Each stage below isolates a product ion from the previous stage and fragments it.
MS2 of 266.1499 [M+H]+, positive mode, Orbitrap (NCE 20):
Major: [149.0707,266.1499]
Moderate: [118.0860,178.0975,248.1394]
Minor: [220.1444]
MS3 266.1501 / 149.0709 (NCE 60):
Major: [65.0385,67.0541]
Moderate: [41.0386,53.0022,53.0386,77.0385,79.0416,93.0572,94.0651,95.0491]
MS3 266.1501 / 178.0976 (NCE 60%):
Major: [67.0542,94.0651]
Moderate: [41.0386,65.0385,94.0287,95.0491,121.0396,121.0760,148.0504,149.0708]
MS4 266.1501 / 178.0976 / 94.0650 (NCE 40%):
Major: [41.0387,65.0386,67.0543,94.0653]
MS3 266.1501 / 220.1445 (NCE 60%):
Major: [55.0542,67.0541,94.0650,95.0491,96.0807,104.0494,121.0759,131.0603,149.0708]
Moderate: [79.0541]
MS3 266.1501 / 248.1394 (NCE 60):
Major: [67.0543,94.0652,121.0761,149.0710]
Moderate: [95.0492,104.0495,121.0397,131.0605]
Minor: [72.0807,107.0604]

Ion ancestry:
C13H20N3O3+, minus C5H11NO2 gives C8H9N2O+
C13H20N3O3+, minus C4H8O2 gives C9H12N3O+, minus C3H4N2O gives C6H8N+
C13H20N3O3+, minus CH2O2 gives C12H18N3O+
C13H20N3O3+, minus H2O gives C13H18N3O2+
Which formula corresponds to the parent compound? C13H19N3O3. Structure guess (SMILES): O=C(NCC(C)(C)C(=O)O)c1cncnc1C(C)C. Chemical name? 2,2-dimethyl-3-{[4-(propan-2-yl)pyrimidin-5-yl]formamido}propanoic acid.
